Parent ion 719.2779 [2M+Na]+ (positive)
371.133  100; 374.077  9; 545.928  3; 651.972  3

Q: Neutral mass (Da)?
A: 348.1447
Q: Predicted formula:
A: C17H16N8O
Q: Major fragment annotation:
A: 371.133 C17H16N8NaO+
Q: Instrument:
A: Bruker timsTOF Pro 2
Q: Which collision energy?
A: 60 eV
Q: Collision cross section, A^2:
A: 247.1
